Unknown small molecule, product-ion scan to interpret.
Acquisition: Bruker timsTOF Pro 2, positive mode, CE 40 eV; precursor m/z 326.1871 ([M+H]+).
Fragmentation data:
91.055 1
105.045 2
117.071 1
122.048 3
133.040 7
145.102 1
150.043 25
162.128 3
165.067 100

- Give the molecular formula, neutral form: C19H23N3O2
- Proposed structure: COc1ccc(NC(=O)N2CCC(Cc3ccccc3)C2)c(C)n1
